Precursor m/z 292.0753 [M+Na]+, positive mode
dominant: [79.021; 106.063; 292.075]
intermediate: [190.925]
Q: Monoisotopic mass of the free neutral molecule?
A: 269.0863
Q: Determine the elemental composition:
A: C13H13F2NO3
Q: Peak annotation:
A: 106.063 C5H9NNa+
Q: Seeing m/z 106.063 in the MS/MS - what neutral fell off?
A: C8H4F2O3
Q: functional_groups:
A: carboxylic acid, amide, benzene ring, aryl fluoride
Q: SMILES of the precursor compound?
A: O=C(NC1(C(=O)O)CCCC1)c1cc(F)ccc1F
Q: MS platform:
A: Orbitrap ID-X
Q: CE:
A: NCE 20/30/60 merged
